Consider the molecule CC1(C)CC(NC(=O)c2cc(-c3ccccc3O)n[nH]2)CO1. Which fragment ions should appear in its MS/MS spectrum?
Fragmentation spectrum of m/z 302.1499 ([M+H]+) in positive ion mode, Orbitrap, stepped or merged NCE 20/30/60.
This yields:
m=302.1498;h=0.104 C16H20N3O3+
m=246.0873;h=0.268 C12H12N3O3+
m=229.0610;h=0.084 C12H9N2O3+
m=228.0769;h=0.043 C12H10N3O2+
m=205.0609;h=1.000
m=204.0767;h=0.529 C10H10N3O2+
m=187.0504;h=0.113 C10H7N2O2+
m=132.0441;h=0.123
m=131.0488;h=0.126
m=104.0491;h=0.038 C7H6N+
m=103.0538;h=0.081
m=81.0697;h=0.167 C6H9+
m=79.0538;h=0.061 C6H7+
